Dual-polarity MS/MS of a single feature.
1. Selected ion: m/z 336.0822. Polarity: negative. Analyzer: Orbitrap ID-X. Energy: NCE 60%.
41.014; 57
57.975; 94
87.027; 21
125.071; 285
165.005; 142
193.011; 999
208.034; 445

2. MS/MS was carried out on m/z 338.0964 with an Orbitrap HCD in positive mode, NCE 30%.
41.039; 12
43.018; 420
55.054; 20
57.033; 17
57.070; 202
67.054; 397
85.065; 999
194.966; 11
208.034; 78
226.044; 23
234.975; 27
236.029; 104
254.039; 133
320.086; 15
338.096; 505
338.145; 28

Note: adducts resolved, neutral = 337.0895 from 336.0822 as [M-H]-; 337.0891 from 338.0964 as [M+H]+.
Which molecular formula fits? C15H16FN3O3S
Major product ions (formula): from the [M+H]+ precursor, 254.039 C10H9FN3O2S+, 85.065 C5H9O+, 67.054 C5H7+, 57.070 C4H9+, 43.018 C2H3O+
Structure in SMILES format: O=C(O)CSc1nnc(-c2ccc(F)cc2)n1CC1CCCO1
